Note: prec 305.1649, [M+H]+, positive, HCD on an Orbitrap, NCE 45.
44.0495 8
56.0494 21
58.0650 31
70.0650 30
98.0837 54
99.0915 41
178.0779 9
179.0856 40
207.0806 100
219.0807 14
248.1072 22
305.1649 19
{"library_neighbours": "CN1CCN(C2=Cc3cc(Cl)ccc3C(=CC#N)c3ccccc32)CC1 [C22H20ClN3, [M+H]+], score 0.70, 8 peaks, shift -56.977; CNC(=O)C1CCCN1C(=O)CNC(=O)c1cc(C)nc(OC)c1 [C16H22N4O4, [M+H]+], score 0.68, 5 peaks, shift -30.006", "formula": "C20H20N2O", "smiles": "CN1CCN(c2cc3ccccc3c(=O)c3ccccc23)CC1"}
